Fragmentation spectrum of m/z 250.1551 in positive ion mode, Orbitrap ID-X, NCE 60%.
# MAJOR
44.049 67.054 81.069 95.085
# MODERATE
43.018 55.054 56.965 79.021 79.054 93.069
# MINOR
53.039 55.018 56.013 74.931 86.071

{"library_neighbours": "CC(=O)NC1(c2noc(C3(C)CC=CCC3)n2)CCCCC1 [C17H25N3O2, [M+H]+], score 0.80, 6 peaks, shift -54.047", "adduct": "[M+H-H2O]+", "formula": "C13H21N3O3", "fragments": "95.085 C7H11+; 81.069 C6H9+; 79.054 C6H7+; 67.054 C5H7+; 44.049 C2H6N+", "groups": "amide, alcohol", "smiles": "Cc1nc(CN(C)C(=O)CC2CCCCC2O)no1"}
